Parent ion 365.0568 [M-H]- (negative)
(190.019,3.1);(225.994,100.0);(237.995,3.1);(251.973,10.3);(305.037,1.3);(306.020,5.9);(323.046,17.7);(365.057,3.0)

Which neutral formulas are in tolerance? C22H10N2O4 (+0.1 ppm), C16H16Cl2N4O2 (-2.6 ppm), C9H18Cl2F2N6OS (+9.0 ppm); 161 CHNOPSFCl formulas within 10 ppm. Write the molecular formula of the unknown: C16H16Cl2N4O2. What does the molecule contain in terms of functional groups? amide; benzene ring; pyrrolidine; pyrazole; aryl chloride. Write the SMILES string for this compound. CC(=O)N1CCC(C(=O)Nc2cc(-c3cc(Cl)cc(Cl)c3)[nH]n2)C1. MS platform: Bruker timsTOF Pro 2. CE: 40 eV. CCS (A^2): 202.1.
